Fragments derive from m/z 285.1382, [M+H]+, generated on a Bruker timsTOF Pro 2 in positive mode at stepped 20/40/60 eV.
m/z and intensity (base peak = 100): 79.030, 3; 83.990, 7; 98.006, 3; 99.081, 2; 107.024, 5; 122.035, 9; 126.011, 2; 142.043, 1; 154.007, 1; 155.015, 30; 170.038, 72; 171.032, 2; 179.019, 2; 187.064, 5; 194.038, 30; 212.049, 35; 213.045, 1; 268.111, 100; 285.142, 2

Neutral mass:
284.1307
Formulas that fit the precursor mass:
C10H14F2N8 (-0.1 ppm), C12H20N4O2S (+0.8 ppm), C12H17F5N2 (-0.9 ppm), C9H21FN4O3S (-3.2 ppm); 25 CHNOPSFCl formulas within 10 ppm
Neutral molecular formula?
C12H20N4O2S
Which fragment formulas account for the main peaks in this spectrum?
268.111 C12H18N3O2S+; 212.049 C8H10N3O2S+; 194.038 C8H8N3OS+; 187.064 C6H11N4OS+; 170.038 C6H8N3OS+; 122.035 C5H4N3O+; 107.024 C5H3N2O+
Any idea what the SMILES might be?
c1(NC(=O)CC(C)(C)C)c(C(N)=O)c(SC)nn1C
